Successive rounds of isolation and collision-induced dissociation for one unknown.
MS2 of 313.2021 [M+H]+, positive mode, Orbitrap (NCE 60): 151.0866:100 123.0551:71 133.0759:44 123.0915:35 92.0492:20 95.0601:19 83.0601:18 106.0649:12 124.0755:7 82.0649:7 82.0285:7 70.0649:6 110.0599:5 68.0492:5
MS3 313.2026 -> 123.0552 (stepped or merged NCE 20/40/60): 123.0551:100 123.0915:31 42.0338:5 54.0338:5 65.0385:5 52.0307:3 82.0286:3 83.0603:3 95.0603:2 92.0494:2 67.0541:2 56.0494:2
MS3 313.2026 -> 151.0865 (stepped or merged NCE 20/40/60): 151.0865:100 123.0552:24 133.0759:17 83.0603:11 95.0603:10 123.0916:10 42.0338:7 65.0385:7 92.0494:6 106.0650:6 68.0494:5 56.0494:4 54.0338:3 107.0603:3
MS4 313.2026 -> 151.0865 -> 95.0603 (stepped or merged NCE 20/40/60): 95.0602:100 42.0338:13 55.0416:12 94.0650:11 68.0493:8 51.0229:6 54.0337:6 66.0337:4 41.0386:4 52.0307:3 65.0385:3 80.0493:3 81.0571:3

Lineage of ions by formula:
C18H25N4O+ -(C10H14N2)-> C8H11N2O+ -(C3H4O)-> C5H7N2+
- Determine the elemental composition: C18H24N4O
- Output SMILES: CC(C)c1nn(C)cc1C(=O)N1CC(N)C(c2ccccc2)C1
